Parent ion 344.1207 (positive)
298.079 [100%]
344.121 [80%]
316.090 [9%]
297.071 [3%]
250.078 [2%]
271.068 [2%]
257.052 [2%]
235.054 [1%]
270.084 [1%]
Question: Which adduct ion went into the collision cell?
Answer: [M+H]+
Question: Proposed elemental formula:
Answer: C18H15F2N3O2
Question: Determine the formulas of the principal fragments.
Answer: 316.090 C16H12F2N3O2+; 298.079 C16H10F2N3O+
Question: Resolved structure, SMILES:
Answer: CCOC(=O)c1cnc2nc(C)ccc2c1Nc1ccc(F)c(F)c1
Question: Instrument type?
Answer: Orbitrap ID-X
Question: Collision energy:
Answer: merged NCE 20/45/60
